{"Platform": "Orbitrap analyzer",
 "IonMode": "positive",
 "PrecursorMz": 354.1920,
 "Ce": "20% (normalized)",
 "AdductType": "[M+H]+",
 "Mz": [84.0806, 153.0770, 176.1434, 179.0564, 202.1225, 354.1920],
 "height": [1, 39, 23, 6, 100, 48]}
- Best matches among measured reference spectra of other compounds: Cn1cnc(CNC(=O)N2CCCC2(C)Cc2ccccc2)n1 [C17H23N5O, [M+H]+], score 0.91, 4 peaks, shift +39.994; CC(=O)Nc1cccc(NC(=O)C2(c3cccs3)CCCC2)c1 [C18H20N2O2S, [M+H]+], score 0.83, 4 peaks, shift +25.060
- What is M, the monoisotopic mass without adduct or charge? 353.1852
- Formulas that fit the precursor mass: C19H31NOS2 (0.0 ppm), C11H24F5N5O2 (-0.8 ppm), C19H23N5O2 (-1.3 ppm), C16H32FNO2S2 (-3.2 ppm), C16H24FN5O3 (-4.5 ppm); 18 CHNOPSFCl formulas within 5 ppm
- Elemental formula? C19H23N5O2
- Peak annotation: 202.1225 C13H16NO+; 179.0564 C7H7N4O2+; 176.1434 C12H18N+; 153.0770 C6H9N4O+
- Functional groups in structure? amide; urea; benzene ring; pyrrolidine
- Elucidated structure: C1(C)(Cc2ccccc2)CCCN1C(=O)Nc1ccc(C(=O)NC)nn1
- Can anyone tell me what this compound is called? 6-[(2-benzyl-2-methylpyrrolidine-1-carbonyl)amino]-N-methylpyridazine-3-carboxamide
